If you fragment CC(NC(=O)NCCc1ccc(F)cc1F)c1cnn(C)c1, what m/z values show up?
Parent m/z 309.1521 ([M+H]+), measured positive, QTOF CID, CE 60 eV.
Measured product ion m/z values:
mz=109.077 int=100; mz=83.061 int=38; mz=101.039 int=12; mz=82.066 int=12; mz=121.046 int=6;
mz=141.051 int=6; mz=94.052 int=6; mz=152.083 int=6; mz=80.050 int=6; mz=70.029 int=5;
mz=93.045 int=4; mz=81.045 int=4; mz=92.050 int=2; mz=68.050 int=2; mz=67.042 int=2
